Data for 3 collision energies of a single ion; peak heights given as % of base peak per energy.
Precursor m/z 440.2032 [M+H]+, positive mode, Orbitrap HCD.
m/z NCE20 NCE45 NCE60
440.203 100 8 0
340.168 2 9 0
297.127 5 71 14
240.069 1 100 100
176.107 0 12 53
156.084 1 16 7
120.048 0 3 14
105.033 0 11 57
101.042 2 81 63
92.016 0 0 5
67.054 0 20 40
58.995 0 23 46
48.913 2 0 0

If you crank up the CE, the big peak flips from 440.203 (C21H34N3O3S2+) to 240.069 (C11H14NO3S+).
Question: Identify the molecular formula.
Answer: C21H33N3O3S2
Question: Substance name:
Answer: N,N-diethyl-4-[4-(thian-4-yl)-1,4-diazepane-1-carbonyl]benzene-1-sulfonamide
Question: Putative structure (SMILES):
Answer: CCN(CC)S(=O)(=O)c1ccc(C(=O)N2CCCN(C3CCSCC3)CC2)cc1
